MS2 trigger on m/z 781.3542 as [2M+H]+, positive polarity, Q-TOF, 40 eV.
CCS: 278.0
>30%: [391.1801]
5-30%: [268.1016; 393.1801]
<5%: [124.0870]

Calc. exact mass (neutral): 390.1726
Elemental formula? C19H26N4O3S
Molecular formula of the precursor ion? C38H53N8O6S2+
How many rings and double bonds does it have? 9
Candidate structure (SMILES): COc1ccc(C)cc1S(=O)(=O)N1CCCCC1c1nnc2n1CCCC2
